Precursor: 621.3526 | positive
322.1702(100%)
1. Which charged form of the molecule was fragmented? [2M+Na]+
2. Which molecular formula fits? C15H23F2N3O
3. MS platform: Bruker timsTOF Pro 2
4. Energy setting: 40 eV
5. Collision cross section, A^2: 245.4
